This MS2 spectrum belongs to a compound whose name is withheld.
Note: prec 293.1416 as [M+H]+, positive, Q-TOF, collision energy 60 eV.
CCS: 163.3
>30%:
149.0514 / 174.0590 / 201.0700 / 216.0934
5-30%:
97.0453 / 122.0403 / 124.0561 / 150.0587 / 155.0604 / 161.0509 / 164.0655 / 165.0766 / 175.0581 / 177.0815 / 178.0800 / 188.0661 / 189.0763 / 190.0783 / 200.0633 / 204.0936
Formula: C14H17FN4O2
Smiles: COC1CC(C(N)=O)N(c2nc3c(F)cccc3n2C)C1
Name: (2S,4S)-1-(4-fluoro-1-methyl-1H-1,3-benzodiazol-2-yl)-4-methoxypyrrolidine-2-carboxamide
